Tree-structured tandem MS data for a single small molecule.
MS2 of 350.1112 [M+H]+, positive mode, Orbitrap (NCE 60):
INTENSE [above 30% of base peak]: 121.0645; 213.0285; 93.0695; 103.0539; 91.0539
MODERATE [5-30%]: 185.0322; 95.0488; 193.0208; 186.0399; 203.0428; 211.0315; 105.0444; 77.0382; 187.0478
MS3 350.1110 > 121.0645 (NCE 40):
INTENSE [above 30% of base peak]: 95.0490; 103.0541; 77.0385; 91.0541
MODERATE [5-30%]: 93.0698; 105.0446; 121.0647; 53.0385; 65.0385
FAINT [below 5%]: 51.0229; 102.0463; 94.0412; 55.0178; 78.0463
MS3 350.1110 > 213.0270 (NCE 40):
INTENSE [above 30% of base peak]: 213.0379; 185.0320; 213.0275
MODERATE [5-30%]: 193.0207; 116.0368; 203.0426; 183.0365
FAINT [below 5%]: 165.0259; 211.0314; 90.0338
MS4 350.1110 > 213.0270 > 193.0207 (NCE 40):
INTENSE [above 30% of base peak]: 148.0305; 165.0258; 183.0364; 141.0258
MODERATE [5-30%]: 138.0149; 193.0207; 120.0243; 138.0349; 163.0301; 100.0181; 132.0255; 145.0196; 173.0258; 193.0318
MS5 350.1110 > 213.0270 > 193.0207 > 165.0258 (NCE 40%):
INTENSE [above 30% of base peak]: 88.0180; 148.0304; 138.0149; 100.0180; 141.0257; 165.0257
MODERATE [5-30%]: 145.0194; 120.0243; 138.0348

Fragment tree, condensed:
C17H15F3N3O2+ -(C9H6F3N3O)-> C8H9O+
C17H15F3N3O2+ -(C8H11NO)-> C9H4F3N2O+ -(FH)-> C9H3F2N2O+ -(CO)-> C8H3F2N2+
{"formula": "C17H14F3N3O2", "smiles": "O=C(NCCc1ccc(O)cc1)c1ccc2nc(C(F)(F)F)[nH]c2c1"}
